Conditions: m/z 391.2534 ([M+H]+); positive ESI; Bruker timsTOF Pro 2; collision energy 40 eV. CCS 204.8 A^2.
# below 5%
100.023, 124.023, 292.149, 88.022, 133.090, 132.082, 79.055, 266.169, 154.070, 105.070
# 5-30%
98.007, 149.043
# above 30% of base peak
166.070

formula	C21H34N4OS
smiles	O=C(NC1CCCCC1)NC1CCN(Cc2cnc(C3CCCC3)s2)CC1
name	3-cyclohexyl-1-{1-[(2-cyclopentyl-1,3-thiazol-5-yl)methyl]piperidin-4-yl}urea
